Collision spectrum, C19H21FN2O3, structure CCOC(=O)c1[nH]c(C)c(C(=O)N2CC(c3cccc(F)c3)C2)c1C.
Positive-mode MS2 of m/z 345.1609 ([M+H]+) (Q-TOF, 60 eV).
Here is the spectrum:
148.0397; 100.0% | 109.0452; 63.6% | 79.0185; 18.2% | 120.0447; 12.8%
92.0496; 9.8% | 83.0300; 9.1% | 147.0556; 4.7% | 115.0543; 3.9%
